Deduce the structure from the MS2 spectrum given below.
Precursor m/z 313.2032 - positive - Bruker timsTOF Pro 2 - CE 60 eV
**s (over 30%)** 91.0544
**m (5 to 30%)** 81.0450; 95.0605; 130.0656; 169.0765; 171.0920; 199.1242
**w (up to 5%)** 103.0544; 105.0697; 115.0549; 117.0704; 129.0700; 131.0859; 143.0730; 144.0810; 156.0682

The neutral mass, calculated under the [M+H]+ assumption, is 313.2032 - 1.0073 = 312.1959 Da.
Mass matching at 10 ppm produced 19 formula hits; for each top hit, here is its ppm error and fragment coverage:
C15H25FN4O2 -0.7 ppm, 78%
C16H29N2O2P -2.4 ppm, 75%
C18H24N4O +2.9 ppm, 100%
C11H21FN10 +7.9 ppm, 86%
Fragment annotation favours C18H24N4O, with a +2.9 ppm error and RDBE of 9.
Key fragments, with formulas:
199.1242 C13H15N2+, loss of C5H10N2O
103.0544 C8H7+, loss of C10H18N4O
95.0605 C5H7N2+, loss of C13H18N2O
91.0544 C7H7+, loss of C11H18N4O; benzyl/tropylium
81.0450 C4H5N2+, loss of C14H20N2O
Observed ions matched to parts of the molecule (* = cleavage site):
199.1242 *Cc1nccn1CCCc1ccccc1
103.0544 *CCc1ccccc1
91.0544 *Cc1ccccc1
The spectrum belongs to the C18H24N4O compound O=C(NCc1nccn1CCCc1ccccc1)N1CCCC1.
